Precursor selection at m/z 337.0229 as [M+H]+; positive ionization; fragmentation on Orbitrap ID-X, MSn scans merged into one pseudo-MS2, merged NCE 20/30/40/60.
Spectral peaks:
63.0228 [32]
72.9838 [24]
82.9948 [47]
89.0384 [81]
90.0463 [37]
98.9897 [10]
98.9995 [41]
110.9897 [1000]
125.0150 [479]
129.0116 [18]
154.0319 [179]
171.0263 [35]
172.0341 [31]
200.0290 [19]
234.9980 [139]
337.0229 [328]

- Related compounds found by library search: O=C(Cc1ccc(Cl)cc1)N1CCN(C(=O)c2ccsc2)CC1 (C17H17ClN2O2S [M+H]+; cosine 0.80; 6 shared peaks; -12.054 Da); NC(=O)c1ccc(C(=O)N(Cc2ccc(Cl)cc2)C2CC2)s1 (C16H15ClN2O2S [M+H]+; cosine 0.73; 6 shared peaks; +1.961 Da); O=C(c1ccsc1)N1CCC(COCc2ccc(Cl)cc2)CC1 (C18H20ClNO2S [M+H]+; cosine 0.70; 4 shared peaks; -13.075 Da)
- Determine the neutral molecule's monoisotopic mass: 336.0158
- Candidate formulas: C15H13ClN2OS2 (-0.5 ppm), C19H7F2O2P (+1.3 ppm), C12H11ClF2N2O3S (+2.8 ppm), C23H6ClF (+4.2 ppm), C10H13ClF3O5P (+4.5 ppm); 63 CHNOPSFCl formulas within 5 ppm
- What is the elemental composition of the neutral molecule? C15H13ClN2OS2
- What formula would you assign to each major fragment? 154.0319 C7H8NOS+; 125.0150 C7H6Cl+; 110.9897 C5H3OS+; 90.0463 C7H6+; 89.0384 C7H5+; 82.9948 C4H3S+
- Which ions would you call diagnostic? 125.0150 = chlorobenzyl
- What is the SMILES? O=C(c1cccs1)N1CCN=C1SCc1ccccc1Cl
